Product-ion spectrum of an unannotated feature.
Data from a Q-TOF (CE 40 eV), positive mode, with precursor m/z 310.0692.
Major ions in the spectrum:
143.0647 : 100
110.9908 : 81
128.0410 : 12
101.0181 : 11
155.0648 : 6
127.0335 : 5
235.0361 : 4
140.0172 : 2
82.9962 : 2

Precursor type [M+H]+; M(neutral) = 310.0692 - 1.0073 = 309.0619 Da.
Elemental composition C13H15N3O2S2 (+4.4 ppm, RDBE 8), picked from 70 formulas within 10 ppm.
Candidate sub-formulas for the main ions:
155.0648 C7H11N2S+, loss of C6H5NO2S
143.0647 C6H11N2S+, loss of C7H5NO2S
128.0410 C5H8N2S+, loss of C8H8NO2S
127.0335 C5H7N2S+, loss of C8H9NO2S
110.9908 C5H3OS+, loss of C8H13N3OS
101.0181 C3H5N2S+, loss of C10H11NO2S
Annotated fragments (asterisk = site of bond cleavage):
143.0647 *Nc1ncc(C(C)C)s1
110.9908 *C(=O)c1ccsc1
101.0181 *Nc1ncc(*)s1
Candidate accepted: CC(C)c1cnc(NC(=O)CNC(=O)c2ccsc2)s1, C13H15N3O2S2.
